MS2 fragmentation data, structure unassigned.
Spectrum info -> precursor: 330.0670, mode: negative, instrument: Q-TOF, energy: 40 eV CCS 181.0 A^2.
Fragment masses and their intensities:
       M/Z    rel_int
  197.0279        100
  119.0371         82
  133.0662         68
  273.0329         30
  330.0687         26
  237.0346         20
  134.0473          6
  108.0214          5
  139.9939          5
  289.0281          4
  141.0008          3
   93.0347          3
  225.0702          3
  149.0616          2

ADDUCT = [M-H]-
NEUTRAL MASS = 331.0739
PRECURSOR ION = C14H12N5O3S-
FRAGMENTS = 289.0281 C11H7N5O3S-; 197.0279 C9H9O3S-; 134.0473 C5H4N5-; 133.0662 C9H9O-; 119.0371 C5H3N4-
FORMULA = C14H13N5O3S
RDBE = 11
GROUPS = aniline nitrogen; sulfonamide; benzene ring; pyrimidine
SMILES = O=S(=O)(Nc1nc2ncccn2n1)c1ccc(OC2CC2)cc1
